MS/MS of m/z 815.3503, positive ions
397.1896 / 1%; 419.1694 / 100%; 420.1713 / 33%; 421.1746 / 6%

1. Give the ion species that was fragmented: [2M+Na]+
2. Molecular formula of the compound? C21H24N4O4
3. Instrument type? Bruker timsTOF Pro 2
4. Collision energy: 20/40/60 eV combined
5. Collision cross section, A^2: 282.1
